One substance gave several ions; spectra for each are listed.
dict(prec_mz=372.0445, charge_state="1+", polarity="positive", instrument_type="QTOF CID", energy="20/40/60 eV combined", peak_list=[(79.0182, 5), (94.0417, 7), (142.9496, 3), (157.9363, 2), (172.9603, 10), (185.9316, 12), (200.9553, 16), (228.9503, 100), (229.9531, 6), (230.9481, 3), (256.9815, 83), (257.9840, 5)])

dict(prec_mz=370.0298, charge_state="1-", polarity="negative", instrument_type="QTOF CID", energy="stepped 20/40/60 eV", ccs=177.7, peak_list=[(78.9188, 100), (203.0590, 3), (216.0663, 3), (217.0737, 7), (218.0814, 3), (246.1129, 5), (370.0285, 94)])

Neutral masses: 371.0372 from 372.0445 as [M+H]+; 371.0371 from 370.0298 as [M-H]-.
Molecular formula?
C15H18BrNO5
What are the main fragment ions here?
from the [M-H]- precursor, 246.1129 C14H16NO3-; 218.0814 C12H12NO3-; 217.0737 C12H11NO3-; 203.0590 C11H9NO3-; 78.9188 Br-
Putative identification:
2-[1-(3-bromo-4-ethoxy-5-methoxyphenyl)-N-cyclopropylformamido]acetic acid
Predicted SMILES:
c1(OC)cc(C(=O)N(CC(=O)O)C2CC2)cc(Br)c1OCC
